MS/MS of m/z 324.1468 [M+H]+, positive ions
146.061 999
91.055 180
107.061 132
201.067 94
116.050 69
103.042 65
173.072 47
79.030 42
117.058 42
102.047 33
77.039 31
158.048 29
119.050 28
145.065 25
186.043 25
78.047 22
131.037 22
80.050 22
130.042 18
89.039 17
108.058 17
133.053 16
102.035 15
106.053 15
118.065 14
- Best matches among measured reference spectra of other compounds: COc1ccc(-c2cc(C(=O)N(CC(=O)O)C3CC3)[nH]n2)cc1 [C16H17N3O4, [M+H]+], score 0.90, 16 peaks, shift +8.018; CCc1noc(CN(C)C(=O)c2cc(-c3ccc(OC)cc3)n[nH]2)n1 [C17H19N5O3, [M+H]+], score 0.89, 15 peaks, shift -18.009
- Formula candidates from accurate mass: C9H22ClN9S (-3.8 ppm), C17H17N5O2 (+4.0 ppm), C9H18F5N5O2 (+4.5 ppm), C12H17F4N5O (+8.0 ppm); 33 CHNOPSFCl formulas within 10 ppm
- Write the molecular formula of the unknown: C17H17N5O2
- Which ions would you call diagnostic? 77.039 = phenyl
- Give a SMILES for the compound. COc1ccc(-c2cc(C(=O)NC(C)c3cnccn3)[nH]n2)cc1
- Record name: 3-(4-methoxyphenyl)-N-[(1R)-1-(pyrazin-2-yl)ethyl]-1H-pyrazole-5-carboxamide
- Instrument: Bruker timsTOF Pro 2
- CE: 60 eV
